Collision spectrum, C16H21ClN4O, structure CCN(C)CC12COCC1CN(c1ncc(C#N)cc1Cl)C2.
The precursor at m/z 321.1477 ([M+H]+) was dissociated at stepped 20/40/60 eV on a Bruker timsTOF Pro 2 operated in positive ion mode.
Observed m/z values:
'321.148': 100 (C16H22ClN4O+)
'180.033': 26 (C8H7ClN3+)
'72.081': 19 (C4H10N+)
'166.017': 11 (C7H5ClN3+)
'262.074': 7 (C13H13ClN3O+)
'136.990': 5 (C6H2ClN2+)
'154.017': 4 (C6H5ClN3+)
'153.022': 3 (C7H6ClN2+)
'139.006': 3 (C6H4ClN2+)
'95.050': 2 (C6H7O+)
